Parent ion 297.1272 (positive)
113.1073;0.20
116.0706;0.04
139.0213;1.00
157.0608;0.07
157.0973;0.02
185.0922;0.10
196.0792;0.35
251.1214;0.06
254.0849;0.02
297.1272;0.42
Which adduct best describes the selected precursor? [M+H]+
Which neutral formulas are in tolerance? C14H20N2O3S (+1.6 ppm), C12H22F2N2S2 (+2.3 ppm), C13H22ClFO4 (+2.9 ppm), C17H16F4 (+3.7 ppm), C12H25O4PS (-4.0 ppm); 18 CHNOPSFCl formulas within 5 ppm
Candidate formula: C14H20N2O3S
Assign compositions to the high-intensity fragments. 251.1214 C13H19N2OS+, 196.0792 C10H14NOS+, 185.0922 C8H13N2O3+, 157.0608 C6H9N2O3+, 139.0213 C7H7OS+, 116.0706 C5H10NO2+, 113.1073 C6H13N2+
Loss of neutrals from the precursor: CH2O2 (formic acid (or H2O + CO)) to 251.1214
Structural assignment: c1(CC)ccc(C(=O)N2CCCN(CC(=O)O)CC2)s1
MS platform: Orbitrap ID-X
CE: 20% (normalized)
